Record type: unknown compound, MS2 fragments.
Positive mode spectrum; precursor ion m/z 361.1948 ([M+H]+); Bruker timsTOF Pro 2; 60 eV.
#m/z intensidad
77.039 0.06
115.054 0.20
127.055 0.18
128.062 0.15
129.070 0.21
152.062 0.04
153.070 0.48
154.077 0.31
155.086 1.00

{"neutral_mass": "360.1871", "precursor_ion": "C20H29N2O2S+", "diagnostic_ions": "77.039 = phenyl", "formula": "C20H28N2O2S", "rdbe": "8", "smiles": "CCCS(=O)(=O)NC1CCN(C(C)c2ccc3ccccc3c2)CC1"}
